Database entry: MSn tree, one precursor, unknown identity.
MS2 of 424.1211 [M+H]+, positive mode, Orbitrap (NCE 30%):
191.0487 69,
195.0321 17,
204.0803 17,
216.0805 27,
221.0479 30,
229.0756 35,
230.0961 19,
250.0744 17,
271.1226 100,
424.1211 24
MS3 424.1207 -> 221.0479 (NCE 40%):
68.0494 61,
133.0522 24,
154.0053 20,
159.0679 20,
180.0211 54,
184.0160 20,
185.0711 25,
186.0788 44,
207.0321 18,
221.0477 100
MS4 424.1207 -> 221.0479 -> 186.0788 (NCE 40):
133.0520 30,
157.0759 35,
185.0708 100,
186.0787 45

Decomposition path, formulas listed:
C18H23ClN5O3S+ -(C7H13N3O2S)-> C11H10ClN2O+ -(Cl)-> C11H10N2O+
Formula: C18H22ClN5O3S
Smiles: CC(C)n1cnc(S(=O)(=O)N(C)C2CN(Cc3noc4ccc(Cl)cc34)C2)c1
